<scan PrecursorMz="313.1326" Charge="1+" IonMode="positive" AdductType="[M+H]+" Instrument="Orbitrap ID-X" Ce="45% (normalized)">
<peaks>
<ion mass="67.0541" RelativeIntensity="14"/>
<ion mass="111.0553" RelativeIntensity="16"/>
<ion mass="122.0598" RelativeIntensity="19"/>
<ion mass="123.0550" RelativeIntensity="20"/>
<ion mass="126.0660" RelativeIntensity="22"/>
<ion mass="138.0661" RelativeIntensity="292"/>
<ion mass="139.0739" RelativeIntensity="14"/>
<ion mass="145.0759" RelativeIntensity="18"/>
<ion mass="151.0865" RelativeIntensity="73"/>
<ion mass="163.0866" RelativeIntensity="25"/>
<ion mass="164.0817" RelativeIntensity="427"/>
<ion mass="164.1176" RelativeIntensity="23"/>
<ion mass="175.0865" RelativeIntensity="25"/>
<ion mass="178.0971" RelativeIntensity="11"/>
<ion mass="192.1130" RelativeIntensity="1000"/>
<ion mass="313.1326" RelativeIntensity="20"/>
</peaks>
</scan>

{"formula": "C13H20N4O3S", "fragments": "192.1130 C10H14N3O+; 164.0817 C8H10N3O+; 138.0661 C6H8N3O+", "groups": "sulfonamide; piperidine", "smiles": "c1cn(C)c(=O)c(N2CCCC(NS(=O)(=O)C3CC3)C2)n1", "name": "N-[1-(4-methyl-3-oxo-3,4-dihydropyrazin-2-yl)piperidin-3-yl]cyclopropanesulfonamide"}
